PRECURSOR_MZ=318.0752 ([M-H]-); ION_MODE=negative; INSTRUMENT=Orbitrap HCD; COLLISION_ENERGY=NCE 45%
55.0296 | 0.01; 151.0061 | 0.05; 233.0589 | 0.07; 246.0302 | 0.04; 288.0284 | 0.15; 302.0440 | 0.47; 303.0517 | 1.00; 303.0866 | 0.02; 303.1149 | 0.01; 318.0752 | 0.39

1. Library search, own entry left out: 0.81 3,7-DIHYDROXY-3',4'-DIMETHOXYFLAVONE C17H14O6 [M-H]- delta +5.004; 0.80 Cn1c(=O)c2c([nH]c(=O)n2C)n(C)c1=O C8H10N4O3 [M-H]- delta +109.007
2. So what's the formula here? C14H14ClN5O2
3. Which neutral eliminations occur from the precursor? CH3 (a methyl radical) to 303.0517
4. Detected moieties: aniline nitrogen; benzene ring; imidazole; pyrimidine; aryl chloride
5. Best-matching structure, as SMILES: Cn1c(=O)c2c(nc(Nc3cccc(Cl)c3)n2C)n(C)c1=O
